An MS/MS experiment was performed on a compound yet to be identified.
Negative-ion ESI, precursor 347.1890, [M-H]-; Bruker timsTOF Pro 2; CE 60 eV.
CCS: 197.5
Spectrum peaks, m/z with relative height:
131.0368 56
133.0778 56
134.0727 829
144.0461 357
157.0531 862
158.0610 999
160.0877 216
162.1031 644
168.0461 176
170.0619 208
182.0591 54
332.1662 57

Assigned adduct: [M-H]-. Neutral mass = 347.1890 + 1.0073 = 348.1963 Da.
Accurate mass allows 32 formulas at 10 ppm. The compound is C21H24N4O (+3.6 ppm, 12 rings plus double bonds).
Sub-formulas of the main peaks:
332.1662 C20H20N4O-, loss of a methyl radical (CH3)
170.0619 C11H8NO-, loss of C10H15N3
162.1031 C9H12N3-, loss of C12H11NO
160.0877 C9H10N3-, loss of C12H13NO
158.0610 C10H8NO-, loss of C11H15N3
144.0461 C9H6NO-, loss of C12H17N3
134.0727 C7H8N3-, loss of C14H15NO
133.0778 C8H9N2-, loss of C13H14N2O
Fragment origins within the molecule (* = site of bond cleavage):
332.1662 *Oc1ccc2[nH]cc(C3CCN(c4ccnc(C5CC5)n4)CC3)c2c1
158.0610 *C(*)c1c[nH]c2ccc(OC)cc12
144.0461 *c1c[nH]c2ccc(OC)cc12
134.0727 *N(*)c1ccnc(C2CC2)n1
So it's COc1ccc2[nH]cc(C3CCN(c4ccnc(C5CC5)n4)CC3)c2c1, which fits C21H24N4O.
